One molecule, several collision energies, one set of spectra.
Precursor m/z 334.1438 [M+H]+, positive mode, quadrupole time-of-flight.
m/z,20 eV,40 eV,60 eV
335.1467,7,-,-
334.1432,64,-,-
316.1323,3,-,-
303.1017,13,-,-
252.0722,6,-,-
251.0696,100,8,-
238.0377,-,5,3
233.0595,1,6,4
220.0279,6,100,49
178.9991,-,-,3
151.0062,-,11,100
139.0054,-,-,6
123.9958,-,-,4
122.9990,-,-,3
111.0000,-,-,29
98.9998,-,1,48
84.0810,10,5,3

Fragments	303.1017 C15H16ClN4O+; 251.0696 C11H12ClN4O+; 220.0279 C10H7ClN3O+; 111.0000 C6H4Cl+; 84.0810 C5H10N+
Formula	C16H20ClN5O
Smiles	CNC1CCN(C(=O)c2nc(C)n(-c3ccc(Cl)cc3)n2)CC1
Name	1-[1-(4-chlorophenyl)-5-methyl-1H-1,2,4-triazole-3-carbonyl]-N-methylpiperidin-4-amine
